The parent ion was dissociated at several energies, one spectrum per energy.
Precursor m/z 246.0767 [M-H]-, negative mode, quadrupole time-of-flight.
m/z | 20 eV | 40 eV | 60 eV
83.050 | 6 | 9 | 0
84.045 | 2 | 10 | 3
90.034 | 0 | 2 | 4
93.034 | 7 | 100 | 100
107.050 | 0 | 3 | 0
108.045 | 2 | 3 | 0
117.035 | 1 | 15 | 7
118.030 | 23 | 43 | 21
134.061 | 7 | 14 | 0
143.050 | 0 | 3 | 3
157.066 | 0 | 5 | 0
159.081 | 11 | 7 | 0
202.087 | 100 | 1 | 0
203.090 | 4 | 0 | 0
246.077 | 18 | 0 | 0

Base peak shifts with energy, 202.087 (C12H12NO2-) first, then 93.034 (C6H5O-) at the top of the ramp.
1. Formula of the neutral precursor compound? C13H13NO4
2. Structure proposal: O=C(O)C1(C(=O)NC2COc3ccccc32)CC1
